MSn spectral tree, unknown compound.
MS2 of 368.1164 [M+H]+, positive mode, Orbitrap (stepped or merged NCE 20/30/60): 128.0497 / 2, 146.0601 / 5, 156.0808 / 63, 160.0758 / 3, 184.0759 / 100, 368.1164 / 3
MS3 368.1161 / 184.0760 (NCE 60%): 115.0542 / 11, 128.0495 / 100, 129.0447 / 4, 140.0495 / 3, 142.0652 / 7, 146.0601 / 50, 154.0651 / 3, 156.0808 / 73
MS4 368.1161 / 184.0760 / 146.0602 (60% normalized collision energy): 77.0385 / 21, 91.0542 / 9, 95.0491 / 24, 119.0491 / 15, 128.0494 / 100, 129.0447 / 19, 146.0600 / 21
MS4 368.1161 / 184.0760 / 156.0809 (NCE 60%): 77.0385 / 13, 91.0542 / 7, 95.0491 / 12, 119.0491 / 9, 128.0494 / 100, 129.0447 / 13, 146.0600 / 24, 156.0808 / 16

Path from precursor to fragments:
C20H19ClN3O2+, minus C8H9ClN2O gives C12H10NO+, minus C3H2 gives C9H8NO+
C20H19ClN3O2+, minus C8H9ClN2O gives C12H10NO+, minus CO gives C11H10N+
Predicted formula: C20H18ClN3O2
Predicted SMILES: O=C(CCc1ccc2ccccc2n1)NCC(=O)Nc1ccc(Cl)cc1
Name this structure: N-{[(4-chlorophenyl)carbamoyl]methyl}-3-(quinolin-2-yl)propanamide
